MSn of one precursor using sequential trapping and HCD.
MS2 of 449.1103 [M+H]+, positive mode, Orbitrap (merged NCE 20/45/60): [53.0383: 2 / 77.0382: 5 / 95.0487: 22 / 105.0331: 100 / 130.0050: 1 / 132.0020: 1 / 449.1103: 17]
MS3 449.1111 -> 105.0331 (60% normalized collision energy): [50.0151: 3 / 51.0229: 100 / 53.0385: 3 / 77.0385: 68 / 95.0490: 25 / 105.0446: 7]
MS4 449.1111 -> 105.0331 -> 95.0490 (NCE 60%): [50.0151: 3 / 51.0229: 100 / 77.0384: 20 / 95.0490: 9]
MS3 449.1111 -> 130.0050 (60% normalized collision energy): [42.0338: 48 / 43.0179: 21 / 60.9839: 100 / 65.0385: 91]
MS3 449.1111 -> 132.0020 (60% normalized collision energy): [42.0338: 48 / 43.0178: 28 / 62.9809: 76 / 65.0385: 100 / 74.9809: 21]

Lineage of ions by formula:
C23H21N4O2S2+ -(C16H16N4OS2)-> C7H5O+
Q: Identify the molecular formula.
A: C23H20N4O2S2
Q: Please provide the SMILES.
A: COc1ccc(-c2c(C)sc(=NC(=O)c3ccccc3)n2-c2cnc(SC)nc2)cc1
Q: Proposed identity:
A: N-(4-(4-methoxyphenyl)-5-methyl-3-[2-(methylsulfanyl)-5-pyrimidinyl]-1,3-thiazol-2(3H)-ylidene)benzamide
